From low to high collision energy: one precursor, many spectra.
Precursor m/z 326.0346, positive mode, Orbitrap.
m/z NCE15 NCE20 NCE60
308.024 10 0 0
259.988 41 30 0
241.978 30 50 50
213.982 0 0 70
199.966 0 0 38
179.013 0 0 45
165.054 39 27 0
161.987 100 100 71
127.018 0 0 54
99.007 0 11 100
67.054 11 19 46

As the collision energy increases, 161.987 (C6H6Cl2N+) gives way to 99.007 (C4H3O3+) as the dominant ion.
{"adduct": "[M+H]+", "fragments": "259.988 C10H8Cl2NO3+; 241.978 C10H6Cl2NO2+; 213.982 C9H6Cl2NO+; 199.966 C8H4Cl2NO+; 165.054 C9H9O3+; 161.987 C6H6Cl2N+; 127.018 C9H3O+; 99.007 C4H3O3+", "formula": "C15H13Cl2NO3", "smiles": "O=C(O)C1C2C=CC(C2)C1C(=O)Nc1ccc(Cl)c(Cl)c1"}
